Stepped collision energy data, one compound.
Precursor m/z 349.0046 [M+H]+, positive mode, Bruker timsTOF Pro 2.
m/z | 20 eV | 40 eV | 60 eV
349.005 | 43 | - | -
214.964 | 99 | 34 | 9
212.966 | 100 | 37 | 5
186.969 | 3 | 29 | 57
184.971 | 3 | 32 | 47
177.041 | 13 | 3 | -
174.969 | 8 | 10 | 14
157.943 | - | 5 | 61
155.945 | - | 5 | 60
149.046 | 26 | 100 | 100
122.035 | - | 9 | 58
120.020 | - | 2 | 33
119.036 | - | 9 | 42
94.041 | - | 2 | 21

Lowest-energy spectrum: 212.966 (C7H6BrN2O+) on top. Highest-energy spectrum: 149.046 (C6H5N4O+) on top.
Fragments: 212.966 C7H6BrN2O+, 184.971 C6H6BrN2+, 177.041 C7H5N4O2+, 155.945 C5H3BrN+, 149.046 C6H5N4O+, 120.020 C5H2N3O+, 119.036 C5H3N4+
Formula: C12H9BrN6O2
Name: N-(5-bromopyridin-2-yl)-2-{4-oxo-1H,2H,4H-pyrazolo[3,4-d]pyrimidin-1-yl}acetamide
Smiles: O=C(Cn1[nH]cc2c(=O)ncnc1-2)Nc1ccc(Br)cn1
